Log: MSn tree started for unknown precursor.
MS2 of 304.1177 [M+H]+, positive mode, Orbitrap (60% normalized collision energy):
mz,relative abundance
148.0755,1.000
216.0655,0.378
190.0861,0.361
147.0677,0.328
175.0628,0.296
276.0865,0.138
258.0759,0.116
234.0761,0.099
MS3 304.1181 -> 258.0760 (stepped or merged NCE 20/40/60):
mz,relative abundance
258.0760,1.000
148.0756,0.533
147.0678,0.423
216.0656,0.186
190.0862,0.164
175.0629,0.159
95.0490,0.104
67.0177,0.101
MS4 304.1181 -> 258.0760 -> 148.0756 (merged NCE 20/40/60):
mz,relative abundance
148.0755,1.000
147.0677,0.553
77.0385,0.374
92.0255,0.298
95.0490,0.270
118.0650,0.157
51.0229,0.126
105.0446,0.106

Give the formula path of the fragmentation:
C16H18NO5+ -(C2H6O)-> C14H12NO4+
Q: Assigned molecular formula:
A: C16H17NO5
Q: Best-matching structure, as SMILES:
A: CCOC(=O)c1c(O)cc(=O)n(-c2ccc(OC)cc2)c1C
